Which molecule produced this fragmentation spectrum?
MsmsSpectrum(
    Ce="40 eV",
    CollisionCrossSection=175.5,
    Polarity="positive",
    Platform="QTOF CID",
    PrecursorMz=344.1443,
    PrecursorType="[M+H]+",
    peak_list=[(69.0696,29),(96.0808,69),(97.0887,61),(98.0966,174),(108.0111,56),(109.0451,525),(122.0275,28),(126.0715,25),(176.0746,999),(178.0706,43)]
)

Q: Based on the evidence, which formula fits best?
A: C15H22FN3O3S
Q: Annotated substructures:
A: sulfonamide; urea; benzene ring; piperidine; aryl fluoride
Q: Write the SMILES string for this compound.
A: CS(=O)(=O)N1CCC(CNC(=O)NCc2ccccc2F)CC1
